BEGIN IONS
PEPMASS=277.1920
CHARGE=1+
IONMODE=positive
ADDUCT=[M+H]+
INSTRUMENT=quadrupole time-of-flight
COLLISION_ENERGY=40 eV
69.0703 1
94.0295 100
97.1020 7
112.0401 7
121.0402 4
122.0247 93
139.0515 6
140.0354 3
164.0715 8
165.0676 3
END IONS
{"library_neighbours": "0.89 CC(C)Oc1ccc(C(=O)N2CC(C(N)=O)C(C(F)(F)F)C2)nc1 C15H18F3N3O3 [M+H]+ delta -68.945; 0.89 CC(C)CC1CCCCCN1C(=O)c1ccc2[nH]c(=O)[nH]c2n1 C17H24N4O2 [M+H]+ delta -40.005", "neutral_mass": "276.1838", "candidate_formulas": "C9H24N8S (+0.9 ppm), C16H24N2O2 (+3.4 ppm), C13H28N2O2S (-8.8 ppm); 9 CHNOPSFCl formulas within 10 ppm", "formula": "C16H24N2O2", "smiles": "CC(C)Oc1ccc(C(=O)N2C(C)CCC2(C)C)nc1"}
